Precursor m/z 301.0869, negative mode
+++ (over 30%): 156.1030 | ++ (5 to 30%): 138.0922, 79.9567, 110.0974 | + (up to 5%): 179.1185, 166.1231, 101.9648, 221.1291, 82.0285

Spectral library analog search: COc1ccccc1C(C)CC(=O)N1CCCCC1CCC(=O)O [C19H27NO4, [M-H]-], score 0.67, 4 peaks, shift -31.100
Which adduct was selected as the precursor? [M-H]-
Which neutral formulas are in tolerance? C12H18N2O5S (+1.8 ppm), C15H15ClN4O (+2.4 ppm), C13H20ClN2O2P (-3.0 ppm); 57 CHNOPSFCl formulas within 10 ppm
What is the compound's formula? C12H18N2O5S
Interpreted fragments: 156.1030 C8H14NO2-, 138.0922 C8H12NO-, 79.9567 O3S-
Please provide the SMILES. O=C(O)CCC1CCCCN1S(=O)(=O)Cc1ccon1
Which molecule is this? 3-{1-[(1,2-oxazol-3-yl)methanesulfonyl]piperidin-2-yl}propanoic acid
MS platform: Bruker timsTOF Pro 2
CE: 40 eV
CCS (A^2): 177.1
